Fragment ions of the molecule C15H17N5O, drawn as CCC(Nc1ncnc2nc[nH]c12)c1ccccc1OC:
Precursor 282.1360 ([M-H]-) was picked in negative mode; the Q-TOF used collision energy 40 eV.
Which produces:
strong (>30%): 133.040 238.069 132.032
Ion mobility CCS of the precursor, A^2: 178.2
